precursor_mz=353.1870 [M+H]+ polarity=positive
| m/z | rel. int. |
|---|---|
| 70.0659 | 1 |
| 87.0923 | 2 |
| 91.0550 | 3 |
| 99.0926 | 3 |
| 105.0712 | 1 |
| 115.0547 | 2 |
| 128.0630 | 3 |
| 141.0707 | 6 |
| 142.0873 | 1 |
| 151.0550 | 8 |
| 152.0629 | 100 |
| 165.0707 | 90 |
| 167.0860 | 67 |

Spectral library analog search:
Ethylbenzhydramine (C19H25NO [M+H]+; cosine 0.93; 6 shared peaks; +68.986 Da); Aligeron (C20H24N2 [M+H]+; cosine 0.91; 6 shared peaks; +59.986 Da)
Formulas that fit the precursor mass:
C21H24N2O3 (+2.9 ppm), C19H21FN6 (-4.1 ppm), C9H24F4N8S (+4.7 ppm), C16H33ClN2S2 (+6.7 ppm), C14H29N2O6P (+9.7 ppm); 48 CHNOPSFCl formulas within 10 ppm
Candidate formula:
C21H24N2O3
Diagnostic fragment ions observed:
91.0550 = benzyl/tropylium
Resolved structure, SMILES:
C1CN(C(=O)C(c2ccccc2)c2ccccc2)CCN1C(=O)COC
Which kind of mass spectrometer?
Bruker timsTOF Pro 2
Energy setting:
60 eV
Collision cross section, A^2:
186.0
